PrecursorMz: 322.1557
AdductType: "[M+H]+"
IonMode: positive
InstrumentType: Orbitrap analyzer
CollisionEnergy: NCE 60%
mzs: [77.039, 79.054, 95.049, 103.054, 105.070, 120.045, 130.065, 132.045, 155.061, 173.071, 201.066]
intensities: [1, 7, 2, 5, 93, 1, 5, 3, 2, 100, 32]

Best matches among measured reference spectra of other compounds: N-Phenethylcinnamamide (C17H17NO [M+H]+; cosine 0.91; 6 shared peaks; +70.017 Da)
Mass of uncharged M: 321.1477
Formulas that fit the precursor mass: C14H22F3N3S (-0.7 ppm), C19H19N3O2 (+2.2 ppm), C8H22ClF2N7O2 (-2.3 ppm), C17H24NO3P (-3.0 ppm), C9H17F2N9O2 (+3.4 ppm); 20 CHNOPSFCl formulas within 5 ppm
Elemental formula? C19H19N3O2
Parent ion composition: C19H20N3O2+
Main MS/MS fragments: 201.066 C11H9N2O2+; 173.071 C10H9N2O+; 105.070 C8H9+
Chemical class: Benzodiazines
Can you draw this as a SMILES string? CC(NC(=O)CCc1nc2ccccc2c(=O)[nH]1)c1ccccc1
